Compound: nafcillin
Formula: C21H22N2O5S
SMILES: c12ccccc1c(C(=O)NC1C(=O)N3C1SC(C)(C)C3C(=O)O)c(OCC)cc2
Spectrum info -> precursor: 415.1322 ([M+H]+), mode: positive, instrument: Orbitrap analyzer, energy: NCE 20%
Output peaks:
tall [>30%]:
199.0752 [C13H11O2+]
medium [5-30%]:
256.0967 [C15H14NO3+]
